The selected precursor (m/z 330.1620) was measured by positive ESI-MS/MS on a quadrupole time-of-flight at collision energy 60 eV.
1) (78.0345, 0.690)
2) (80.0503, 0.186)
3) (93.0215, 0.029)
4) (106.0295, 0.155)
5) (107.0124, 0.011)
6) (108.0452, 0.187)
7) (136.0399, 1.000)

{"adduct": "[M+H]+", "candidate_formulas": "C12H26Cl2FN5 (-0.6 ppm), C12H28ClN3O3S (+2.2 ppm), C18H20FN3O2 (+2.3 ppm); 43 CHNOPSFCl formulas within 10 ppm", "formula": "C18H20FN3O2", "fragments": "136.0399 C7H6NO2+", "smiles": "c1(F)ccc(NC2CCN(C(=O)c3cccnc3OC)CC2)cc1", "name": "N-(4-fluorophenyl)-1-(2-methoxypyridine-3-carbonyl)piperidin-4-amine"}
